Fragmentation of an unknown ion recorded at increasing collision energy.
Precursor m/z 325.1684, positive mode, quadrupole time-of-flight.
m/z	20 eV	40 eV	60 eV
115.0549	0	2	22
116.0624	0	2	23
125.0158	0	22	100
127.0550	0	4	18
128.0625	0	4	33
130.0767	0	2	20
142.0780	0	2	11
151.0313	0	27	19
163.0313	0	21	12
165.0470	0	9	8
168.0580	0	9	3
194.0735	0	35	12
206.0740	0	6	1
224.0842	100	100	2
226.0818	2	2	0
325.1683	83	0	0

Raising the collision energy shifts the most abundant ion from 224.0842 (C12H15ClNO+) to 125.0158 (C7H6Cl+).
1. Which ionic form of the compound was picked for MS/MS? [M+H]+
2. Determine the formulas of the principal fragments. 224.0842 C12H15ClNO+, 194.0735 C11H13ClN+, 163.0313 C10H8Cl+, 151.0313 C9H8Cl+, 142.0780 C11H10+, 130.0767 C10H10+, 128.0625 C10H8+, 127.0550 C10H7+
3. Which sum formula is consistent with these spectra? C17H25ClN2O2
4. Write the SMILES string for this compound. CC(C)NC(=O)CCN1CC(CO)C(c2ccc(Cl)cc2)C1
